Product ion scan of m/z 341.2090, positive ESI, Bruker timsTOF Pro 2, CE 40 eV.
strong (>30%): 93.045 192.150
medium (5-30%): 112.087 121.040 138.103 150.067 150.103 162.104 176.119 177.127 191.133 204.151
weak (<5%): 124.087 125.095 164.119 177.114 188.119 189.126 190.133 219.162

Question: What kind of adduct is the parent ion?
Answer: [M+H]+
Question: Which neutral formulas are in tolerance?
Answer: C15H33O6P (+0.7 ppm), C10H26ClFN10 (+0.8 ppm), C20H27F3O (+1.0 ppm), C18H24N6O (+1.7 ppm); 34 CHNOPSFCl formulas within 10 ppm
Question: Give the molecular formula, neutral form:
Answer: C18H24N6O
Question: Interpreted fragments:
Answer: 192.150 C11H18N3+, 121.040 C6H5N2O+, 93.045 C5H5N2+
Question: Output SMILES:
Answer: Cc1cnc(C(=O)N2CC(c3nc(C(C)C)n[nH]3)C(C3CC3)C2)cn1
